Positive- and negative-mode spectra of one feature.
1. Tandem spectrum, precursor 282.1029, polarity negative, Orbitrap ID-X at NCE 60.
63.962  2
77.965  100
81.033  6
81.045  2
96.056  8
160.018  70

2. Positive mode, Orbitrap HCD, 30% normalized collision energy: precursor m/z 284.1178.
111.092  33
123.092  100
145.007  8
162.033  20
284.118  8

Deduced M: 283.1102 from 282.1029 as [M-H]-; 283.1105 from 284.1178 as [M+H]+.
- Chemical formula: C11H17N5O2S
- Can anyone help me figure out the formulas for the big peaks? from the [M-H]- precursor, 160.018 C4H6N3O2S-; 77.965 NO2S-
- Give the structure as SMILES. Cc1nn(C)c(C)c1CNS(=O)(=O)c1ccnn1C
